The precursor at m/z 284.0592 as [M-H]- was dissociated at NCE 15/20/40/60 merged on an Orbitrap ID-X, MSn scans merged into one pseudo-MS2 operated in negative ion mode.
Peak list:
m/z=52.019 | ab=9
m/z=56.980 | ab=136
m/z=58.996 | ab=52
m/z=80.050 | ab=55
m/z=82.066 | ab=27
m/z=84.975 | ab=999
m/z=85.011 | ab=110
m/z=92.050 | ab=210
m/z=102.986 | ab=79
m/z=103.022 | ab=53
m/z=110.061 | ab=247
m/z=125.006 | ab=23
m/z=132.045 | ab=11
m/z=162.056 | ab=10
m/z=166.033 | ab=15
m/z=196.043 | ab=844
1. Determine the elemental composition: C12H15NO5S
2. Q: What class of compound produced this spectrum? Amino acids, peptides, and analogues
3. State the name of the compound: faropenem
4. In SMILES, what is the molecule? CC(O)C1C(=O)N2C(C(=O)O)=C(C3CCCO3)SC12
